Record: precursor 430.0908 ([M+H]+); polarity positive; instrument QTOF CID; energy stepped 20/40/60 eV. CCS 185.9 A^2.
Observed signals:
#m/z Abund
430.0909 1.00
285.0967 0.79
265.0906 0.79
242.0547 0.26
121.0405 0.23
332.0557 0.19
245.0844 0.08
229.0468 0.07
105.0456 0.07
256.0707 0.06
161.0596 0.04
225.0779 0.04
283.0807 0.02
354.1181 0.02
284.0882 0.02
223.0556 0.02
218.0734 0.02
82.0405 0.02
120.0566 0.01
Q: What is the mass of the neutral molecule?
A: 429.0831
Q: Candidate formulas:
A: C19H15F4NO6 (-0.1 ppm), C15H14F3N7O3S (+1.0 ppm), C13H14F2N9O4P (-9.1 ppm); 256 CHNOPSFCl formulas within 10 ppm
Q: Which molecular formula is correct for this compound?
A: C15H14F3N7O3S
Q: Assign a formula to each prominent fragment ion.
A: 332.0557 C12H10N7O3S+; 285.0967 C12H12F3N4O+; 242.0547 C10H7F3N3O+
Q: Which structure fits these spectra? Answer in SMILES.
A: Cn1nncc1S(=O)(=O)N1CCC(c2nc(-c3ccncc3)no2)(C(F)(F)F)C1
